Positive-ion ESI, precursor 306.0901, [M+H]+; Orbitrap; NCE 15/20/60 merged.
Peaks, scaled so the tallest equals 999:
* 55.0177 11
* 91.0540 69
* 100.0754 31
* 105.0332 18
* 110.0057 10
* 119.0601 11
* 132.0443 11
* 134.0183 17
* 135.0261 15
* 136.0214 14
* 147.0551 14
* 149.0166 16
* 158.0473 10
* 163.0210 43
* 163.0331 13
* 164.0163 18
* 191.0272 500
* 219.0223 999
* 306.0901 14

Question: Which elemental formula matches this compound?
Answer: C14H15N3O3S
Question: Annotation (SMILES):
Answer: c1(-c2ccc(SCC(=O)N3CCOCC3)nn2)ccco1
